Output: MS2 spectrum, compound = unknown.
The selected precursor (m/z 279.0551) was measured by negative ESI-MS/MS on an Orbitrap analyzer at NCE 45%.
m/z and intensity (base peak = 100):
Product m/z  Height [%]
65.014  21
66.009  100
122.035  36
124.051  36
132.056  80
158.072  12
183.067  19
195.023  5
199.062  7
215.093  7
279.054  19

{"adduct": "[M-H]-", "formula": "C11H12N4O3S", "smiles": "COc1cc(NS(=O)(=O)c2ccc(N)cc2)ncn1", "name": "sulfamonomethoxine"}
